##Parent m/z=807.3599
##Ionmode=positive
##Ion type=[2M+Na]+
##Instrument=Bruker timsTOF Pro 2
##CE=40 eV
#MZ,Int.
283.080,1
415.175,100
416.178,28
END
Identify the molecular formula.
C22H24N4O3
Q: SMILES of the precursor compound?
c1cc2c(cc1-n1nnc(C(=O)NC(C)(C)c3cccc(C)c3)c1C)OCCO2
